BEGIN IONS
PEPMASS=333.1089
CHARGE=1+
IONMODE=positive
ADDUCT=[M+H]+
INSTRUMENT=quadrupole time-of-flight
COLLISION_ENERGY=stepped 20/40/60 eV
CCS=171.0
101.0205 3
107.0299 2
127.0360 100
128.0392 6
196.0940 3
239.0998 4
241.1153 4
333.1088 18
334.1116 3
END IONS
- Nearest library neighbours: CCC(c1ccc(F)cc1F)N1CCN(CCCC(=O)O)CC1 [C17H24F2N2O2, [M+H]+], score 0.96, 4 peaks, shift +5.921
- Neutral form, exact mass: 332.1006
- Formulas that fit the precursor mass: C12H13ClN10 (+0.9 ppm), C14H18F2N2O3S (+3.0 ppm), C16H19ClF2O3 (+7.7 ppm), C14H15F3N2O4 (+9.7 ppm); 80 CHNOPSFCl formulas within 10 ppm
- Candidate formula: C14H18F2N2O3S
- Write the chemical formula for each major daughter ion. 241.1153 C12H15F2N2O+; 239.0998 C12H13F2N2O+; 127.0360 C7H5F2+
- Write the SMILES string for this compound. CCS(=O)(=O)NC1CCCN(Cc2ccc(F)cc2F)C1=O
